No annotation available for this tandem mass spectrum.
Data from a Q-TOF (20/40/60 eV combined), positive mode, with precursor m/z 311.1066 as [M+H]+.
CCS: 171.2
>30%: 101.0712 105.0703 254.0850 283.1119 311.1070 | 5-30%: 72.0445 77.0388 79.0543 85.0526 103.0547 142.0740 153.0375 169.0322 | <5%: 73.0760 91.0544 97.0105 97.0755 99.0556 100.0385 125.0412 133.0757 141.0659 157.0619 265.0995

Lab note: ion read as [M+H]+, so M = 311.1066 - 1.0073 = 310.0993 Da.
Against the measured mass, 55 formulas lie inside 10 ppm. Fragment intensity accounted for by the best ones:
C12H12F2N6O2 +1.1 ppm, 91%
C14H18N2O4S +1.9 ppm, 97%
C12H20F2N2OS2 +2.6 ppm, 87%
C8H19N6O3PS +5.2 ppm, 82%
The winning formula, C14H18N2O4S, shows a +1.9 ppm deviation and RDBE 7.
Fragment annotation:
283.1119 C13H19N2O3S+, loss of carbon monoxide (CO)
254.0850 C12H16NO3S+, loss of C2H3NO
169.0322 C8H9O2S+, loss of C6H10N2O2
153.0375 C8H9OS+, loss of C6H10N2O3
105.0703 C8H9+, loss of C6H10N2O4S
103.0547 C8H7+, loss of C6H12N2O4S
101.0712 C4H9N2O+, loss of C10H10O3S
85.0526 C4H7NO+, loss of C10H12NO3S
77.0388 C6H5+, loss of C8H14N2O4S; phenyl
What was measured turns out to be Cc1ccc(S(=O)(=O)CC(=O)N2CCNC(=O)C2)cc1C, i.e. C14H18N2O4S.
